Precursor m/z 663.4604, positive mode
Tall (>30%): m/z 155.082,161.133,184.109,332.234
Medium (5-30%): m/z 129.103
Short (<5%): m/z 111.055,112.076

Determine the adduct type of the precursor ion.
[2M+H]+
Which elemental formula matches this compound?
C19H29N3O2
Substructure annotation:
lactam; urea; benzene ring
Translate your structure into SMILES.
Cc1c(C)c(C)c(CNC(=O)NC2CCC(=O)N(C)C2)c(C)c1C
Instrument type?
Bruker timsTOF Pro 2
Which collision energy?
stepped 20/40/60 eV
CCS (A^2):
251.6
